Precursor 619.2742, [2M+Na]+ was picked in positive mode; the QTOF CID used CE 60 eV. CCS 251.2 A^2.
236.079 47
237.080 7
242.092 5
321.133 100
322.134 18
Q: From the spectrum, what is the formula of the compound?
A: C16H18N4O2
Q: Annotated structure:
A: O=C(NC(Cc1ccccc1)C(=O)NC1CC1)c1cc[nH]n1
